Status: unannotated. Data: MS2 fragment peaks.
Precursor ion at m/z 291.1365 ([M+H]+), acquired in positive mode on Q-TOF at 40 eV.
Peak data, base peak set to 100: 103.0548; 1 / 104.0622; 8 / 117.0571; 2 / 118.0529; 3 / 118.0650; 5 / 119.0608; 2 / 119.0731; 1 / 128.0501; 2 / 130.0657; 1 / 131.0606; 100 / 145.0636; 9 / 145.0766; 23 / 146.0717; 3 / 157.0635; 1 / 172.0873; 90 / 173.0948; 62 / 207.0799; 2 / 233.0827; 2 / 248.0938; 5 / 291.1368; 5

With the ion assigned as [M+H]+, the free molecule has mass 291.1365 - 1.0073 = 290.1292.
Formula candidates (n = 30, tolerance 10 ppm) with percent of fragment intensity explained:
C13H15FN6O +0.3 ppm, 99%
C15H19ClN4 -2.1 ppm, 97%
C16H14N6 +4.2 ppm, 100%
C13H18N6S -7.4 ppm, 97%
Candidate C16H14N6 preferred (+4.2 ppm, RDBE 13); candidates such as C13H15FN6O achieve the same coverage only with more heteroatom kinds.
Major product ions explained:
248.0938 C14H10N5+, loss of C2H5N
173.0948 C10H11N3+, loss of C6H4N3
172.0873 C10H10N3+, loss of C6H5N3
145.0636 C8H7N3+, loss of C8H8N3
131.0606 C8H7N2+, loss of C8H8N4
118.0650 C8H8N+, loss of C8H7N5
118.0529 C7H6N2+, loss of C9H9N4
104.0622 C8H8+, loss of C8H7N6
Substructures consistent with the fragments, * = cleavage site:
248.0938 *c1cccnc1NC(*)c1ccc(-n2cncn2)cc1
173.0948 *C(C)c1ccc(-n2cncn2)cc1
172.0873 *C(C)c1ccc(-n2cncn2)cc1
118.0650 *NC(C)c1ccc(*)cc1
It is 2-({1-[4-(1H-1,2,4-triazol-1-yl)phenyl]ethyl}amino)pyridine-3-carbonitrile, C16H14N6; SMILES string CC(Nc1ncccc1C#N)c1ccc(-n2cncn2)cc1.
